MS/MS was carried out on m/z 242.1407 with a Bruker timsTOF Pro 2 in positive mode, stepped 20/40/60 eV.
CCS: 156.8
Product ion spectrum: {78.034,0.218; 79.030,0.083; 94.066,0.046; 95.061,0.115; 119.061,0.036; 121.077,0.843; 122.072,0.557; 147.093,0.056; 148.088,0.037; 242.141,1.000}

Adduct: [M+H]+
Formula: C13H15N5
Smiles: c1ccc(N2CCN(c3cnccn3)CC2)nc1
Name: 2-[4-(pyridin-2-yl)piperazin-1-yl]pyrazine
